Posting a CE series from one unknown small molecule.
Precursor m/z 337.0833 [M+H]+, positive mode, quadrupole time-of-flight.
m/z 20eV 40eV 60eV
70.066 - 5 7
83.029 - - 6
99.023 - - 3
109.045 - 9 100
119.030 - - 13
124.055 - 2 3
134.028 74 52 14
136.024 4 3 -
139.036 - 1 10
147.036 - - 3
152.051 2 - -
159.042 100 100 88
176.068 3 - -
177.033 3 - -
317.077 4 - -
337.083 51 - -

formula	C13H15F3N2O3S
smiles	O=C(CN1CCCS1(=O)=O)NCc1ccc(C(F)(F)F)cc1
